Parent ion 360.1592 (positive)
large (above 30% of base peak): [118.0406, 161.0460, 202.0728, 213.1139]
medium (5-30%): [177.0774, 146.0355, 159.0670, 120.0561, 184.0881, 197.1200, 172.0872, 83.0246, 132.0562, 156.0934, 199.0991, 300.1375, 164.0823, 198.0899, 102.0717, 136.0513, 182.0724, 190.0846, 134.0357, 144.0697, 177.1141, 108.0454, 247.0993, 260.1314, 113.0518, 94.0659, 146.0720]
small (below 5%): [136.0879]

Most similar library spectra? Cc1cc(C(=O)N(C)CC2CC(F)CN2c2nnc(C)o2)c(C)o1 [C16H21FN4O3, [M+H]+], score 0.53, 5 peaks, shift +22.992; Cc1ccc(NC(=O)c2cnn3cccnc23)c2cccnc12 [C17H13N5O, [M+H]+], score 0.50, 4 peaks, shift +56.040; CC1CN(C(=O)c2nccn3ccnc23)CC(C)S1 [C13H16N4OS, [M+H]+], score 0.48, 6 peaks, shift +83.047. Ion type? [M+H]+. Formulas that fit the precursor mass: C16H18FN7O2 (+3.7 ppm), C24H19F2N (+9.4 ppm), C12H21N7O6 (-9.5 ppm); 68 CHNOPSFCl formulas within 10 ppm. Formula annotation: C16H18FN7O2. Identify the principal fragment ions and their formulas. 213.1139 C12H13N4+, 197.1200 C9H14FN4+, 184.0881 C8H11FN3O+, 177.0774 C8H9N4O+, 161.0460 C7H5N4O+, 159.0670 C8H7N4+, 156.0934 C7H11FN3+, 120.0561 C6H6N3+. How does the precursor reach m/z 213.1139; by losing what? C4H6FN3O2. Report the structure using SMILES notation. Cc1nnc(N2CC(F)CC2CN(C)C(=O)c2nccn3ccnc23)o1. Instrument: Bruker timsTOF Pro 2. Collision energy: 40 eV. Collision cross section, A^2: 178.3.
